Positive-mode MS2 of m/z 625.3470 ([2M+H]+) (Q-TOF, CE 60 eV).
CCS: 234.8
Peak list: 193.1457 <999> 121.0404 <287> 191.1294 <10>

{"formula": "C16H20N6O", "fragments": "193.1457 C10H17N4+; 121.0404 C6H5N2O+", "smiles": "O=C(Nc1cccnc1)N1CCC(c2nnc3n2CCC3)CC1"}
